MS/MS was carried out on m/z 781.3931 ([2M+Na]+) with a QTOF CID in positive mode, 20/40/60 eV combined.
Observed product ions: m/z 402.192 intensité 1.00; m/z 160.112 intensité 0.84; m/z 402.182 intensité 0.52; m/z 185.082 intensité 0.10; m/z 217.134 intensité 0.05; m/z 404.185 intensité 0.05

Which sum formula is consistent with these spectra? C21H25N5O2
Structure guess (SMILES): Cc1cnn(Cc2cc(C(=O)N(C)Cc3ccccc3N3CCCC3)no2)c1
